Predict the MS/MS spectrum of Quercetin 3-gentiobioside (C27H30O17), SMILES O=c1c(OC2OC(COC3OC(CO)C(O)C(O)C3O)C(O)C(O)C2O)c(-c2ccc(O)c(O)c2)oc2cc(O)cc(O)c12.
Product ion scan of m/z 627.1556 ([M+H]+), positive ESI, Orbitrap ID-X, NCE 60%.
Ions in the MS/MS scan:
mass | height | Ion
61.0280 | 4 | C2H5O2+
69.0330 | 8 | C4H5O+
81.0330 | 4 | C5H5O+
85.0279 | 27 | C4H5O2+
97.0279 | 9 | C5H5O2+
229.0494 | 5 | 
257.0442 | 5 | C14H9O5+
303.0500 | 100 | C15H11O7+
